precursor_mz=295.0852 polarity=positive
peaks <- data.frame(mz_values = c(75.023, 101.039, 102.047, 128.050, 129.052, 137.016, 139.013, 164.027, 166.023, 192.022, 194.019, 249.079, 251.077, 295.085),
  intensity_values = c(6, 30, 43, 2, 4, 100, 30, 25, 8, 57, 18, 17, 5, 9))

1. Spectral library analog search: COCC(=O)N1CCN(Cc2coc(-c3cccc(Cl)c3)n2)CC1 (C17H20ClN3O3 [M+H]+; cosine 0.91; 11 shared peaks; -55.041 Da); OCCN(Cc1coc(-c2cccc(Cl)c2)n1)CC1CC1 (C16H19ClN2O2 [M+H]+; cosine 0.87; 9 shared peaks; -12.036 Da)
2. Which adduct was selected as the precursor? [M+H]+
3. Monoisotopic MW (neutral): 294.0771
4. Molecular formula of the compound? C14H15ClN2O3
5. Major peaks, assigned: 249.079 C13H14ClN2O+; 192.022 C10H7ClNO+; 164.027 C9H7ClN+; 75.023 C6H3+
6. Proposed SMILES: CC(C(=O)O)N(C)Cc1coc(-c2cccc(Cl)c2)n1
7. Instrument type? Bruker timsTOF Pro 2
8. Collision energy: stepped 20/40/60 eV
9. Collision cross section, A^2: 169.8
